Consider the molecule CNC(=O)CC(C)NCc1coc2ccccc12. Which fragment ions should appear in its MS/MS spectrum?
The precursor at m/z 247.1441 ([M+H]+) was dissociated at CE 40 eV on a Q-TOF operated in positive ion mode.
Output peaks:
Mass	Relative intensity
77.0390	73
103.0546	195
131.0496	1000
